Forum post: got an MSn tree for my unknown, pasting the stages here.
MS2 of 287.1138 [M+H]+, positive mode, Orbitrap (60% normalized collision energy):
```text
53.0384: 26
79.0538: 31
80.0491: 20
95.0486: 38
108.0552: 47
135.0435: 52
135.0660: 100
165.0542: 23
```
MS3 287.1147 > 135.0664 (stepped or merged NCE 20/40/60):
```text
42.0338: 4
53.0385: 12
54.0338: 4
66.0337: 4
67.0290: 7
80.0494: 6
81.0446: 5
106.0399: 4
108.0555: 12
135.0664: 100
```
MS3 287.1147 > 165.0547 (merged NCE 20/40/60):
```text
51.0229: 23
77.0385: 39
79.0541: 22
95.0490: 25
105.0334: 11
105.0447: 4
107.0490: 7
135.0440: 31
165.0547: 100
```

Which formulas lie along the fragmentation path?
C14H15N4O3+ -(C8H8O3)-> C6H7N4+
C14H15N4O3+ -(C5H6N4)-> C9H9O3+
1. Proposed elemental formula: C14H14N4O3
2. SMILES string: c1(C#N)c(NCc2cc3c(cc2OC)OCO3)n[nH]c1C
